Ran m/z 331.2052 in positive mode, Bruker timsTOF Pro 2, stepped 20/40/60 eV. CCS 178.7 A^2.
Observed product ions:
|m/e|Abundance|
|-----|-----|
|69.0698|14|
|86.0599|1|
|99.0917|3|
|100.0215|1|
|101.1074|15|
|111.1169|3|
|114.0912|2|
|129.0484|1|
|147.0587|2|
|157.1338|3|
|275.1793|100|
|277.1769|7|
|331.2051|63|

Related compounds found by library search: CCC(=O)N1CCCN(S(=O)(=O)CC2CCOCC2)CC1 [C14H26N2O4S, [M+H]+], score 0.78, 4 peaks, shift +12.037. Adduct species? [M+H]+. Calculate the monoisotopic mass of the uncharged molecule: 330.1977. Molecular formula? C16H30N2O3S. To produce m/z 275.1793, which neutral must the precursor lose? C3H4O. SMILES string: C1CN(C(=O)CC)CCCN1S(=O)(=O)CC1CCCC(C)C1. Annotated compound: 1-{4-[(3-methylcyclohexyl)methanesulfonyl]-1,4-diazepan-1-yl}propan-1-one.
